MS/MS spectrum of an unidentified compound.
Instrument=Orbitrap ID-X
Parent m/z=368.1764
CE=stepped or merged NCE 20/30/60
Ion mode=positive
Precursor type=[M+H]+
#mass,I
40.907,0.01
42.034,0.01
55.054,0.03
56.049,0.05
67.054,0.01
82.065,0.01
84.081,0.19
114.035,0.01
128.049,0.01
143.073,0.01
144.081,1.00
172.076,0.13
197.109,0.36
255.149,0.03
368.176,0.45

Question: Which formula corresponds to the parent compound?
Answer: C21H22FN3O2
Question: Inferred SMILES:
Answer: n1(C)cc(CC(=O)N2CCC(COc3ccc(F)cn3)C2)c2ccccc21
